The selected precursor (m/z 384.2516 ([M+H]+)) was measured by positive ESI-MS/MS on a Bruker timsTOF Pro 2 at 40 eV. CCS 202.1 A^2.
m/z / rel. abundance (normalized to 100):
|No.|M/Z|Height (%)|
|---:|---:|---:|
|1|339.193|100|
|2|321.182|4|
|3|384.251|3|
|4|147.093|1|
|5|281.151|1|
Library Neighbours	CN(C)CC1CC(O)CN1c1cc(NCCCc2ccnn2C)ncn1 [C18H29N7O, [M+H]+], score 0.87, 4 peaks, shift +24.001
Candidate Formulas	C20H29N7O (+2.5 ppm), C16H37N3O5S (-2.8 ppm), C15H35FN5O3P (-4.8 ppm), C25H31F2N (+4.9 ppm), C17H39ClN3O2P (-6.6 ppm); 34 CHNOPSFCl formulas within 10 ppm
Formula	C20H29N7O
Neutral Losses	C2H7N (dimethylamine or ethylamine) to 339.193
Smiles	CN(C)CC1CC(O)CN1c1cc(N2CCC(c3ncccn3)CC2)ncn1
Name	(3R,5R)-5-[(dimethylamino)methyl]-1-{6-[4-(pyrimidin-2-yl)piperidin-1-yl]pyrimidin-4-yl}pyrrolidin-3-ol
